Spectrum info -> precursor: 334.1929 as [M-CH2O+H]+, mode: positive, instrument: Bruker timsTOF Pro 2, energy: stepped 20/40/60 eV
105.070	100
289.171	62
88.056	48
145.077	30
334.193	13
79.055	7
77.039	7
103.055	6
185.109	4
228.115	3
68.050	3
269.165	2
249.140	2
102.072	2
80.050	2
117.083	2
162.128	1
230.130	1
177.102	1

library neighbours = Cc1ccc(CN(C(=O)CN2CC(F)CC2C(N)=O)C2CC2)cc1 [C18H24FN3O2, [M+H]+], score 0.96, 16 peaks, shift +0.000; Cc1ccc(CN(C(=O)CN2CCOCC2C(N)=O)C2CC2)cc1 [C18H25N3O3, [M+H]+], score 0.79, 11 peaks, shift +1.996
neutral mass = 363.1947
formula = C22H25N3O2
diagnostic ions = 77.039 = phenyl
groups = amide; benzene ring; imidazole
smiles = Cc1ccc2c(c1)nc(CNC(=O)C1(c3ccccc3)CCOCC1)n2C
